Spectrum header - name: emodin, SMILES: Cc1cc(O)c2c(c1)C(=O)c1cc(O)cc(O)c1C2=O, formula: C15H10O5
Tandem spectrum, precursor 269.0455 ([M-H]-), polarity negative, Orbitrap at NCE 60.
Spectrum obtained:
41.0029:80 105.0342:101 153.0707:98 171.0448:149 179.0498:75 180.0576:210 181.0654:288 182.0368:376 185.0602:250 195.0444:111 196.0522:149 197.0600:421 210.0315:262 213.0549:201 224.0470:282 225.0548:999 227.0340:140 240.0418:194 241.0497:397 269.0442:214
